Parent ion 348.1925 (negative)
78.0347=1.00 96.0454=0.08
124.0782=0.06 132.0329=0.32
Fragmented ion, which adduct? [M+HCOO]-
Molecular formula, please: C17H25N3O2
Structure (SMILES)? CC(C)C(NC(=O)N1CCOCC1C1CC1)c1ccncc1
Known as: 3-cyclopropyl-N-[2-methyl-1-(pyridin-4-yl)propyl]morpholine-4-carboxamide
Which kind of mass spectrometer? Bruker timsTOF Pro 2
Which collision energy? 60 eV
Collision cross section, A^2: 183.8
